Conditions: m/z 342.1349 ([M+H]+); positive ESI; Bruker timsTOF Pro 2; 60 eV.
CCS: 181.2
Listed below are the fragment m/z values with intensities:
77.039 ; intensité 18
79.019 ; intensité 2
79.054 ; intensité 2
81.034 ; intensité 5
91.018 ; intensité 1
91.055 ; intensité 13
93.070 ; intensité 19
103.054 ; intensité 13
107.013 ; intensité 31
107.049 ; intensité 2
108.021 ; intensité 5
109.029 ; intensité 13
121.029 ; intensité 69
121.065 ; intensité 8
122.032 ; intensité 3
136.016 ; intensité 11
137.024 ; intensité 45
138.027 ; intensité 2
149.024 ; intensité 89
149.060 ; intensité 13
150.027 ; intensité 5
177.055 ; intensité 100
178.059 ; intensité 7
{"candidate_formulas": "C13H21F2NO7 (-2.9 ppm), C19H19NO5 (+3.8 ppm), C9H20F5N5OS (-9.5 ppm); 55 CHNOPSFCl formulas within 10 ppm", "formula": "C19H19NO5", "precursor_ion": "C19H20NO5+", "fragments": "177.055 C10H9O3+; 149.024 C8H5O3+; 121.029 C7H5O2+", "diagnostic_ions": "91.055 = benzyl/tropylium; 77.039 = phenyl", "groups": "carboxylic acid; amide; benzene ring", "smiles": "O=C(NCC(C(=O)O)c1ccccc1)c1ccc2c(c1)OCCCO2"}
